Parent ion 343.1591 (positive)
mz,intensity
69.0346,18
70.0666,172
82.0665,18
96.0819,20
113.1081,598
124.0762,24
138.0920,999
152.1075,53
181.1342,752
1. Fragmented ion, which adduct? [M+H]+
2. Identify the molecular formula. C18H22N4OS
3. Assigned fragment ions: 181.1342 C10H17N2O+; 138.0920 C8H12NO+; 113.1081 C6H13N2+
4. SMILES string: O=C(NC1CCN(Cc2nnc(-c3ccccc3)s2)CC1)C1CC1
5. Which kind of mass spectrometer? Bruker timsTOF Pro 2
6. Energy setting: 40 eV
7. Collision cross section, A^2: 187.2
